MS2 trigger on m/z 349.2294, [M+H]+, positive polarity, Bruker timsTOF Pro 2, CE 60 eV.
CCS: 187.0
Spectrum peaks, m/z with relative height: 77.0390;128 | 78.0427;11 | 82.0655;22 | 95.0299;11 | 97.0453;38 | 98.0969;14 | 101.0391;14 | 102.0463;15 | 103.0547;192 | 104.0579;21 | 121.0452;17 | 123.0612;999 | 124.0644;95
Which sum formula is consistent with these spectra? C20H29FN2O2
2D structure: N1(C(=O)C2CCN(Cc3cc(F)ccc3C)CC2)CC(C)OC(C)C1
